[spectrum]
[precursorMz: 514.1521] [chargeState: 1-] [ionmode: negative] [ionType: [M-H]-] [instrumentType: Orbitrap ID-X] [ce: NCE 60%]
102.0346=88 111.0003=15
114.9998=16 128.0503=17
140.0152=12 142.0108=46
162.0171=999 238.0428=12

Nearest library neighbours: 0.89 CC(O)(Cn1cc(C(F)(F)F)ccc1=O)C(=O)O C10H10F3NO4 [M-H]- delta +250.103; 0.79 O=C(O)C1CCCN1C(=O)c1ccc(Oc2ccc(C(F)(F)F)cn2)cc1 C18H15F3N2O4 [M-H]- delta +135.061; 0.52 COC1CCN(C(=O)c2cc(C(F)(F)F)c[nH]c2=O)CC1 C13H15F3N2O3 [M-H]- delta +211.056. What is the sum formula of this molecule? C27H25ClF3N3O2. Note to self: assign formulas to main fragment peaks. 162.0171 C6H3F3NO-, 142.0108 C6H2F2NO-, 102.0346 C7H4N-. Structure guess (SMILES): CC(NC(=O)C(C)(C)Oc1ccc(C(F)(F)F)cn1)C(Cc1ccc(Cl)cc1)c1cccc(C#N)c1.
